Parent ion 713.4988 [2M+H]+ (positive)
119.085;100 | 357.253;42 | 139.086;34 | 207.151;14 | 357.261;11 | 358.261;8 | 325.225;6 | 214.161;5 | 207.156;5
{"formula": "C22H32N2O2", "fragments": "357.253 C22H33N2O2+, 139.086 C7H11N2O+, 119.085 C9H11+", "rdbe": "8", "groups": "amide, methoxy, tertiary amine, benzene ring, pyrrolidine", "smiles": "O=C(CC1(OC)CCC1)N1CC2(CCN(Cc3cc(C)cc(C)c3)C2)C1", "instrument": "Bruker timsTOF Pro 2", "collision_energy": "60 eV", "ccs": "267.3"}
